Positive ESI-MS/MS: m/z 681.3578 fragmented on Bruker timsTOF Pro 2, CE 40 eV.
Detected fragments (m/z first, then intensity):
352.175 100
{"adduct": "[2M+Na]+", "formula": "C17H23N5O2", "fragments": "352.175 C17H23N5NaO2+"}
